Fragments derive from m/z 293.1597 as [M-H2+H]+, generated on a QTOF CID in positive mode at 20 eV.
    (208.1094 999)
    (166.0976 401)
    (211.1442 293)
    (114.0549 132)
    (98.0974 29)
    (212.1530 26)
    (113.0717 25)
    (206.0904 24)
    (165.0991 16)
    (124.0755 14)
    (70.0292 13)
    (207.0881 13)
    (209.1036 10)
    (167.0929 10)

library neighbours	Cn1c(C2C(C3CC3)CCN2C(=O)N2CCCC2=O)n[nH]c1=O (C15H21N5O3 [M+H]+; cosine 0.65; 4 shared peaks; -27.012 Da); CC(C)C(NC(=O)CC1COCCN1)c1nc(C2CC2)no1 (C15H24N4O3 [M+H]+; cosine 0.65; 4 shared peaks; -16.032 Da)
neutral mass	294.1692
candidate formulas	C14H30O2S2 (-2.2 ppm), C14H22N4O3 (-3.8 ppm), C10H26N6S2 (+6.9 ppm), C12H27N2O4P (-9.4 ppm), C9H22N6O5 (+9.9 ppm); 16 CHNOPSFCl formulas within 10 ppm
formula	C14H22N4O3
fragments	211.1442 C11H19N2O2+, 208.1094 C10H14N3O2+, 166.0976 C8H12N3O+, 114.0549 C5H8NO2+
rdbe	6
groups	urea; morpholine
name	2-(5-methyl-1,2,4-oxadiazol-3-yl)-1-(morpholine-4-carbonyl)azepane
smiles	Cc1nc(C2CCCCCN2C(=O)N2CCOCC2)no1
